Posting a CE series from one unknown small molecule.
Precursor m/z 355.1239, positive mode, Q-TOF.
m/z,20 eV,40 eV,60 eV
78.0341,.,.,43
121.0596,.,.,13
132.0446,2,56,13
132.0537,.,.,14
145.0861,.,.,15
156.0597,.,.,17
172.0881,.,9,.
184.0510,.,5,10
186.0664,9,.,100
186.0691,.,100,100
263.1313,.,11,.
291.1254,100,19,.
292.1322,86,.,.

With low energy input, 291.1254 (C17H15N4O+) is the prominent product ion; with high energy input, 186.0664 (C10H8N3O+) is.
1. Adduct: [M+H]+
2. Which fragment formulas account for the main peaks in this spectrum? 292.1322 C17H16N4O+, 291.1254 C17H15N4O+, 186.0664 C10H8N3O+, 132.0446 C8H6NO+, 78.0341 C5H4N+
3. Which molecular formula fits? C18H18N4O2S
4. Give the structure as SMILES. Cc1c(C(=O)Nc2cccc(CS(C)=O)c2)cnn1-c1ccccn1
